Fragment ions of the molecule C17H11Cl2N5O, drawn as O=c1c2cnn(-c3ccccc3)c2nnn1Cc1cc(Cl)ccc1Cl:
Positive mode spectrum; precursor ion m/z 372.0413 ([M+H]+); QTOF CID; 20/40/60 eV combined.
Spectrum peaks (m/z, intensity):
77.0391;2 = C6H5+
89.0391;4 = C7H5+
116.0501;3
123.0000;10 = C7H4Cl+
124.0074;5 = C7H5Cl+
158.9766;100 = C7H5Cl2+
171.0558;5
172.9565;5
199.0622;3
344.0363;4
372.0418;20 = C17H12Cl2N5O+
